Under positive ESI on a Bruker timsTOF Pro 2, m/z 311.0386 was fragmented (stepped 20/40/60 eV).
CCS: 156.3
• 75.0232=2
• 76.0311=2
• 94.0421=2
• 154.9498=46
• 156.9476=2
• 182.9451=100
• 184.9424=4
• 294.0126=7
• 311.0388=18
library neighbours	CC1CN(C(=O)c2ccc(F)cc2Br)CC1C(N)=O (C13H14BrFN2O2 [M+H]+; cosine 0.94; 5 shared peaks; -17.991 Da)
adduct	[M+H]+
formula	C13H15BrN2O2
fragments	294.0126 C13H13BrNO2+, 182.9451 C7H4BrO+, 154.9498 C6H4Br+
smiles	CC1CN(C(=O)c2ccccc2Br)CC1C(N)=O
